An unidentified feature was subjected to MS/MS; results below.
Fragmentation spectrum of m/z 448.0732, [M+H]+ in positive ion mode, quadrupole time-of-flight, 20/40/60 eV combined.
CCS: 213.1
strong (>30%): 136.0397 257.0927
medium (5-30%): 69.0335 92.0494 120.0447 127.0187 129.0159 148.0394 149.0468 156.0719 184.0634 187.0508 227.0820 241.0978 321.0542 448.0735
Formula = C20H18ClN3O5S
Smiles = C1CC1c1cc(C(=O)Nc2ccc(OC)c(S(=O)(=O)Nc3ccccc3Cl)c2)no1
